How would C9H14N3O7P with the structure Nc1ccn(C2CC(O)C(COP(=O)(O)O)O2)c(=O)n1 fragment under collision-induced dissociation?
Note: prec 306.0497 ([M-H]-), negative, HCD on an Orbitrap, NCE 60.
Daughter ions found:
110.0353:12 96.9689:32 78.9584:100 67.0295:3 41.9980:4
